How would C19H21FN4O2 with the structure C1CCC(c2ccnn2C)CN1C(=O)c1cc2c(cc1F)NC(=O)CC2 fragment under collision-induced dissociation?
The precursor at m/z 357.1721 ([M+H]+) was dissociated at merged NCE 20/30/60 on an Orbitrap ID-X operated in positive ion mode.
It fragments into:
136.0554 57
150.0346 34
164.0503 114
192.0455 999
357.1719 162
